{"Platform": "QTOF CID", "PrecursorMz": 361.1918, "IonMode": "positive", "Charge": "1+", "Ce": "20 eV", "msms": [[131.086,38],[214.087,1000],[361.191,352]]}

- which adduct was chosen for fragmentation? [M+H]+
- Formula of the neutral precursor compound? C23H24N2O2
- What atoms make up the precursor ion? C23H25N2O2+
- Determine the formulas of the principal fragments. 214.087 C13H12NO2+, 131.086 C10H11+
- Anyone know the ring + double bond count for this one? 13
- Please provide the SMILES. O=C(CCCc1ncc(-c2ccccc2)o1)NCC1(c2ccccc2)CC1
